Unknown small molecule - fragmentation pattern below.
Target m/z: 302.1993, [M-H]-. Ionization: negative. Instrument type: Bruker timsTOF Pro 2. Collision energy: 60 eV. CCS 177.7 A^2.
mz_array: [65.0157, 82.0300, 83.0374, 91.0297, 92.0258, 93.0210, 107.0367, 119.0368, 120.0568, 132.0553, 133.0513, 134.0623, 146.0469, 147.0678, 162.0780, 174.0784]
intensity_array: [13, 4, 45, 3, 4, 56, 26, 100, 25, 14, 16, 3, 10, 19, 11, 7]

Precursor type [M-H]-; M(neutral) = 302.1993 + 1.0073 = 303.2066 Da.
Neutral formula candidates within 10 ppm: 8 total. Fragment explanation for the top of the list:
C13H26FN5O2 -1.6 ppm, 18%
C16H25N5O +2.2 ppm, 100%
C14H30N3O2P -3.3 ppm, 79%
C15H30ClN3O -3.8 ppm, 76%
C15H29NO5 +6.6 ppm, 83%
C15H29NO5 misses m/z 132.0553; C16H25N5O gets it as C7H6N3-.
Fragments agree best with C16H25N5O, which has 7 rings plus double bonds and a +2.2 ppm error.
So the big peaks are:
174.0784 C8H8N5-, loss of C8H16O
162.0780 C7H8N5-, loss of C9H16O
147.0678 C7H7N4-, loss of C9H17NO
146.0469 C6H4N5-, loss of C10H20O
133.0513 C6H5N4-, loss of C10H19NO
132.0553 C7H6N3-, loss of C9H18N2O
Substructure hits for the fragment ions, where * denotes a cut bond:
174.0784 *CNc1c(C)c(C)nc2ncnn12
162.0780 *Nc1c(C)c(C)nc2ncnn12
147.0678 *c1c(C)c(C)nc2ncnn12
Spectrum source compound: Cc1nc2ncnn2c(NCC2CCOC2C(C)(C)C)c1C, C16H25N5O.
